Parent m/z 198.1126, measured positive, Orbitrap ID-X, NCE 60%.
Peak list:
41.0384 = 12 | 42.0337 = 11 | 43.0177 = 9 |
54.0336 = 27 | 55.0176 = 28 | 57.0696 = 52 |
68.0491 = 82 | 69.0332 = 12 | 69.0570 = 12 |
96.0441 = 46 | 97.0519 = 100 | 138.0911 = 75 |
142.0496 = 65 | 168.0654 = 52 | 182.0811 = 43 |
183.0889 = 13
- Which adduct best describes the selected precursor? [M+H]+
- Neutral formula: C10H15NO3
- Identify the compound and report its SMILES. Cc1nc(C(C)(C)C)oc1CC(=O)O
- Which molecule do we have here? 2-(2-tert-butyl-4-methyl-1,3-oxazol-5-yl)acetic acid
